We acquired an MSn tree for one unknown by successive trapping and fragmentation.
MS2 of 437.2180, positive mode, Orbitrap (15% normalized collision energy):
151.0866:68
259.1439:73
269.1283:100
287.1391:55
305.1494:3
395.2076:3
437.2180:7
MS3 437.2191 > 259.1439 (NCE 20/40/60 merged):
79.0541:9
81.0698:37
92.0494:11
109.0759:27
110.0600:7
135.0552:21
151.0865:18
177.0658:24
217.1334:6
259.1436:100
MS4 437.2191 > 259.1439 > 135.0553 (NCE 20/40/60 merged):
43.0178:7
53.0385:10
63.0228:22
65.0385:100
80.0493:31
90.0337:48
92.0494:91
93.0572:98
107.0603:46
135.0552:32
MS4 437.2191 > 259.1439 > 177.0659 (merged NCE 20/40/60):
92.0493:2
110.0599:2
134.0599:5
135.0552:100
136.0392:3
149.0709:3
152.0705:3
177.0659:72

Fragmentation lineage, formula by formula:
C24H29N4O4+ -(C9H10N2O2)-> C15H19N2O2+ -(C8H12O)-> C7H7N2O+
C24H29N4O4+ -(C9H10N2O2)-> C15H19N2O2+ -(C6H10)-> C9H9N2O2+
ADDUCT: [M+H]+
FORMULA: C24H28N4O4
SMILES: CC(=O)Nc1cccc(NC(=O)C2CCC(C(=O)Nc3cccc(NC(C)=O)c3)CC2)c1
